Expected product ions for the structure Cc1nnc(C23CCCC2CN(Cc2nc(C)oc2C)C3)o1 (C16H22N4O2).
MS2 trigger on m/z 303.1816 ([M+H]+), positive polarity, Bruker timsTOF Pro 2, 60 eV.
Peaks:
mz           I(rel)       ion
69.034       25
77.040       3
79.054       10           C6H7+
81.070       11           C6H9+
85.040       5            C3H5N2O+
108.081      6            C7H10N+
109.065      12
110.061      100          C6H8NO+
110.097      9            C7H12N+
111.056      9            C5H7N2O+
122.097      3            C8H12N+
123.093      5            C7H11N2+
151.087      21           C8H11N2O+
152.118      4            C8H14N3+
165.104      25           C9H13N2O+
194.129      4            C10H16N3O+
Ion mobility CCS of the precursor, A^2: 170.3
